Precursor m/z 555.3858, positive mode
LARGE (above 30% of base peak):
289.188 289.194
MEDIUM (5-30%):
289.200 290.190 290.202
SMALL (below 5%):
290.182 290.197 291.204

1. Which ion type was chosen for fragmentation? [2M+Na]+
2. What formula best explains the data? C15H26N2O2
3. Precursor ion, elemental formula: C30H52N4NaO4+
4. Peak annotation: 289.188 C15H26N2NaO2+
5. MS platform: Bruker timsTOF Pro 2
6. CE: 20 eV
7. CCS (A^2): 234.4
